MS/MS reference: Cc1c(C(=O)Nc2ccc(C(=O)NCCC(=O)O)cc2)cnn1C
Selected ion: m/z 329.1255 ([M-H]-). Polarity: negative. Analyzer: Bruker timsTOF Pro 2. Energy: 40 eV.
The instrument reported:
above 30% of base peak:
95.061,135.056,257.104
5-30%:
92.049,117.044,147.057,161.035,214.098
below 5%:
88.039,239.094,258.100,269.106
